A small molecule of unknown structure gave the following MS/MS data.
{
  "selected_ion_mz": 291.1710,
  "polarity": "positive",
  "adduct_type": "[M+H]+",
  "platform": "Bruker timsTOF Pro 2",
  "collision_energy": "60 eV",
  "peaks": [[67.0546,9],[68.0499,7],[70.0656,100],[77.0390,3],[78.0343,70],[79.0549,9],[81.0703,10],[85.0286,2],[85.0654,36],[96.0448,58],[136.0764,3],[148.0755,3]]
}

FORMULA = C16H22N2O3
SMILES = c1(OC2CCN(C(=O)CC3CCCCO3)C2)ccccn1
